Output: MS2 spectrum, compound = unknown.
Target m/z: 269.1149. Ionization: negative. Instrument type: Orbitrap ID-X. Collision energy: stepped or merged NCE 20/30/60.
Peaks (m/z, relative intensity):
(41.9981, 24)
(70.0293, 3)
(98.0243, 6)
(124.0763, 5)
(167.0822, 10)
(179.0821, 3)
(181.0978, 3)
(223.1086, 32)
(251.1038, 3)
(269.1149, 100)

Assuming [M-H]-, what neutral mass results? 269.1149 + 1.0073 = 270.1222 Da.
13 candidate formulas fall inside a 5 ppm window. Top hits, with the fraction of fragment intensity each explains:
C9H19FN2O6 -2.0 ppm, 71%
C12H18N2O5 +2.2 ppm, 100%
C10H20F2N2O2S +3.0 ppm, 83%
Formula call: C12H18N2O5 | +2.2 ppm | RDBE 5
Which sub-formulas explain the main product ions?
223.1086 C11H15N2O3-, loss of formic acid (or H2O + CO) (CH2O2)
167.0822 C8H11N2O2-, loss of C4H6O3
124.0763 C7H10NO-, loss of C5H7NO4
98.0243 C4H4NO2-, loss of C8H13NO3
70.0293 C3H4NO-, loss of C9H13NO4
41.9981 CNO-, loss of C11H17NO4; cyanate
What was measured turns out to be Cc1noc(C(C)C)c1C(=O)NCC(C)(O)C(=O)O, i.e. C12H18N2O5.
A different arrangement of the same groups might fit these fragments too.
